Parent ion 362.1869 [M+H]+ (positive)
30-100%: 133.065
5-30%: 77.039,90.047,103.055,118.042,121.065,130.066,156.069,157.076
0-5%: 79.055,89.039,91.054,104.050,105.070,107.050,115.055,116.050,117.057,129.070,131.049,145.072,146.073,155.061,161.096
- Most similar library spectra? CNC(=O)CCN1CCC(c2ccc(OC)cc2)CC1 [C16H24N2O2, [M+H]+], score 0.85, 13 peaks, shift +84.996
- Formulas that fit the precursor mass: C15H28F4NO2P (+0.7 ppm), C22H23N3O2 (+1.7 ppm), C10H27N5O9 (-3.5 ppm), C11H29ClFN7OS (-8.5 ppm); 58 CHNOPSFCl formulas within 10 ppm
- Predicted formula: C22H23N3O2
- Precursor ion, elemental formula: C22H24N3O2+
- Substructure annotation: amide, methoxy, benzene ring, imidazole
- Structure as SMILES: COc1ccc(C2(C(=O)NCc3nccn3-c3ccccc3)CCC2)cc1
- Identify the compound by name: 1-(4-methoxyphenyl)-N-[(1-phenyl-1H-imidazol-2-yl)methyl]cyclobutane-1-carboxamide
- Instrument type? Bruker timsTOF Pro 2
- CE: 60 eV
- Collision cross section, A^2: 188.8
